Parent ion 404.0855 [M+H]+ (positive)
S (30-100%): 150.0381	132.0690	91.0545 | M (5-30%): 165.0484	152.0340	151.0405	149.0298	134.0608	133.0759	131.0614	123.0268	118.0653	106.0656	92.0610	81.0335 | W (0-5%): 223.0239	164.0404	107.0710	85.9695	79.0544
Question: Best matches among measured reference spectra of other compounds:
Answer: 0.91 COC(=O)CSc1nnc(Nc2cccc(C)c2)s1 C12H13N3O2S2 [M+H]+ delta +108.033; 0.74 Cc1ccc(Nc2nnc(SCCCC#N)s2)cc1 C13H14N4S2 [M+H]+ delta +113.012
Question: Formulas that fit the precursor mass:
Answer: C16H22ClN3O3S2 (-2.2 ppm), C17H17N5O3S2 (+2.3 ppm), C13H17N5O8S (-3.9 ppm), C13H20ClF6NO2S (-6.3 ppm), C8H18Cl2F3N7O4 (+8.1 ppm); 201 CHNOPSFCl formulas within 10 ppm
Question: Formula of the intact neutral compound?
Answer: C17H17N5O3S2
Question: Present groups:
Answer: amide, imide, aniline nitrogen, urea, thioether, benzene ring, furan
Question: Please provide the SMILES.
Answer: Cc1ccc(Nc2nnc(SCC(=O)NC(=O)NCc3ccco3)s2)cc1
Question: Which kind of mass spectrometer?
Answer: Bruker timsTOF Pro 2
Question: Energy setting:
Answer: 60 eV
Question: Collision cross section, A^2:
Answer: 199.1
